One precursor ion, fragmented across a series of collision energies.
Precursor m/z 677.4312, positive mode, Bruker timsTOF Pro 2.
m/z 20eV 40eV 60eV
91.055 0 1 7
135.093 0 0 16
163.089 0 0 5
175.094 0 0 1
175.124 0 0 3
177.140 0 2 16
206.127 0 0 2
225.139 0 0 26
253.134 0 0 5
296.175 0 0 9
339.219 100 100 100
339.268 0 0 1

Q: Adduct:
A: [2M+H]+
Q: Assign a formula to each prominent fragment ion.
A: 339.219 C20H27N4O+, 177.140 C11H17N2+, 135.093 C8H11N2+
Q: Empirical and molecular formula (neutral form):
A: C20H26N4O
Q: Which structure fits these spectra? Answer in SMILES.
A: C1CCCn2ncc(CC(=O)N3CCN(Cc4ccccc4)CC3)c21
